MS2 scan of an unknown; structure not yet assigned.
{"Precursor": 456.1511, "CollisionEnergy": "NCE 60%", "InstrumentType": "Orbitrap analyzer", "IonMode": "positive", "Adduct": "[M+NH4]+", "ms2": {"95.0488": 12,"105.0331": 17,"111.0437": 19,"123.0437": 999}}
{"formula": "C20H22O11", "smiles": "O=C(OCc1ccc(OC2OC(CO)C(O)C(O)C2O)c(O)c1)c1ccc(O)c(O)c1", "name": "Oreganol"}
